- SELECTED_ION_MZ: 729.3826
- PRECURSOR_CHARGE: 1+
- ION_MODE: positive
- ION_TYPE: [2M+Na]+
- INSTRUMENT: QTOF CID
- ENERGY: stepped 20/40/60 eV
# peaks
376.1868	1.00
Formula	C18H23N7O
